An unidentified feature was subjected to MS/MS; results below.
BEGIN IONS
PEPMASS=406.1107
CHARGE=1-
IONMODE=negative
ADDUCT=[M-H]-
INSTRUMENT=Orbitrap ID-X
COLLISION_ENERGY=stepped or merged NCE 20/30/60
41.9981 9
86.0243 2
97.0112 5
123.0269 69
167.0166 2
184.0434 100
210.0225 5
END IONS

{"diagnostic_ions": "41.9981 = cyanate", "formula": "C23H21NO4S", "smiles": "O=C(O)CC(Cc1cccs1)NC(=O)OCC1c2ccccc2-c2ccccc21"}
